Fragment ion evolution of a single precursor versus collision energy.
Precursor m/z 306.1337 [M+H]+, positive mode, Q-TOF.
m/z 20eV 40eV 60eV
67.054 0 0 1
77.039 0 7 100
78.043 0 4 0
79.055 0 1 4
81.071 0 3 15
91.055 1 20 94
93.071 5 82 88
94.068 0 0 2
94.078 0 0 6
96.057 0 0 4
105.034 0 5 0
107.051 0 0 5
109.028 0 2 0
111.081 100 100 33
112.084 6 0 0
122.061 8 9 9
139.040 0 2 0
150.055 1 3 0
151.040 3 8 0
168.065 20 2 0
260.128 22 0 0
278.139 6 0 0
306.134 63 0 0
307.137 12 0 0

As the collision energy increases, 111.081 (C7H11O+) gives way to 77.039 (C6H5+) as the dominant ion.
1. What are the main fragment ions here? 260.128 C15H18NO3+, 168.065 C8H10NO3+, 111.081 C7H11O+, 93.071 C7H9+, 91.055 C7H7+, 81.071 C6H9+, 77.039 C6H5+
2. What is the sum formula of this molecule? C16H19NO5
3. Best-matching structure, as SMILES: O=C(O)C1c2ccoc2CCN1C(=O)C1OCC2CCCC21
